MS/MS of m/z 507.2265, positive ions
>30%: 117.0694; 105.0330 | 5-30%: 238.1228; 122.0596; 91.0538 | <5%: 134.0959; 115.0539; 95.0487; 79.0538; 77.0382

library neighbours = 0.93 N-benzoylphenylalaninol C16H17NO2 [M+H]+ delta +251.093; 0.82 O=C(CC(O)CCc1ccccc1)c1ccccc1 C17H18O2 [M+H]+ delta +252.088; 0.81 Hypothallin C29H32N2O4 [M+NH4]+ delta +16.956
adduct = [M+H]+
neutral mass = 506.2206
formula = C32H30N2O4
fragments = 238.1228 C16H16NO+, 122.0596 C7H8NO+, 117.0694 C9H9+, 105.0330 C7H5O+, 91.0538 C7H7+
class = Organic acids and derivatives > Carboxylic acids and derivatives
groups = ester; amide; benzene ring
smiles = O=C(NC(COC(=O)C(Cc1ccccc1)NC(=O)c1ccccc1)Cc1ccccc1)c1ccccc1
name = Asperphenamate
reported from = Penicillium spathulatum, Begonia nantoensis, Penicillium megasporum, Penicillium brevicompactum, among others
instrument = Orbitrap ID-X
collision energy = NCE 60
